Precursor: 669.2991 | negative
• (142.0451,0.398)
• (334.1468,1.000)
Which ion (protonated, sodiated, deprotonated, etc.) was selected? [2M-H]-
Suggest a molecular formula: C14H21N7OS
Which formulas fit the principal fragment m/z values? 334.1468 C14H20N7OS-; 142.0451 C5H8N3S-
Q: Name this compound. 3-(5-propyl-1,3,4-thiadiazol-2-yl)-1-({5H,6H,7H,8H,9H-[1,2,4]triazolo[4,3-a]azepin-3-yl}methyl)urea
Propose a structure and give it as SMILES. C(NC(=O)Nc1nnc(CCC)s1)c1nnc2n1CCCCC2
MS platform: Bruker timsTOF Pro 2
Which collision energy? 40 eV
Collision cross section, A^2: 256.2
